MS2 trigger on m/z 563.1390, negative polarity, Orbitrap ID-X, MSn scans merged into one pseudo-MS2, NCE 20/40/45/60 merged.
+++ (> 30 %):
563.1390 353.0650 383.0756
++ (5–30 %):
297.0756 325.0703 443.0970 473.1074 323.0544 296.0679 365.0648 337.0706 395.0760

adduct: [M-H]-
neutral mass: 564.1479
formula: C26H28O14
fragments: 473.1074 C23H21O11-; 443.0970 C22H19O10-; 383.0756 C20H15O8-; 353.0650 C19H13O7-; 325.0703 C18H13O6-; 323.0544 C18H11O6-; 297.0756 C17H13O5-; 296.0679 C17H12O5-
rdbe: 13
np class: Shikimates and Phenylpropanoids; Flavonoids
groups: phenol, alcohol, benzene ring
smiles: O=c1cc(-c2ccc(O)cc2)oc2c(C3OCC(O)C(O)C3O)c(O)c(C3OC(CO)C(O)C(O)C3O)c(O)c12
name: Schaftoside
reported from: Passiflora incarnata, Vitex polygama and others
